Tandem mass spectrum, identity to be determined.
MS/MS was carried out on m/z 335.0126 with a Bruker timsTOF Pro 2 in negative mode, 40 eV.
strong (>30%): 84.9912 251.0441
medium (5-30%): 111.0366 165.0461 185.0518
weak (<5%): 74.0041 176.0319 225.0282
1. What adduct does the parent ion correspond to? [M-H]-
2. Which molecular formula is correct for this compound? C12H8F4N2O3S
3. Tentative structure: O=S(=O)(Nc1ncccc1F)c1cccc(OC(F)(F)F)c1
4. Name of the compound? N-(3-fluoropyridin-2-yl)-3-(trifluoromethoxy)benzene-1-sulfonamide
